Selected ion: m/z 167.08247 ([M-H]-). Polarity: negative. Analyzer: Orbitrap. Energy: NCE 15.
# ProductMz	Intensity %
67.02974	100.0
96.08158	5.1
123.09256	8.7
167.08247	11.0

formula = C8H12N2O2
smiles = CCC(C)n1nccc1C(=O)O
